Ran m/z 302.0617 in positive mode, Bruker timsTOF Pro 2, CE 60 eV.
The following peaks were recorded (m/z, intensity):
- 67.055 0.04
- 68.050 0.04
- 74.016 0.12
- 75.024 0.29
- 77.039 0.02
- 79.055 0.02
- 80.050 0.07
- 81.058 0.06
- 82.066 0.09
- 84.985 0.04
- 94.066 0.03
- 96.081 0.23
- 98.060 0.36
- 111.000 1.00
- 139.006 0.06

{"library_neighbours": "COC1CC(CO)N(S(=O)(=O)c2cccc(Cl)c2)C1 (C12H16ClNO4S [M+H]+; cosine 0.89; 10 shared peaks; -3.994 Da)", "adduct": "[M+H]+", "candidate_formulas": "C13H16ClNO3S (+1.6 ppm), C8H10F3N3O6 (+7.5 ppm), C12H13F2N3S2 (+8.4 ppm), C7H14F2N5O2PS (-9.8 ppm); 52 CHNOPSFCl formulas within 10 ppm", "formula": "C13H16ClNO3S", "diagnostic_ions": "77.039 = phenyl", "smiles": "O=S(=O)(c1ccc(Cl)cc1)N1CCOC2(CCC2)C1"}
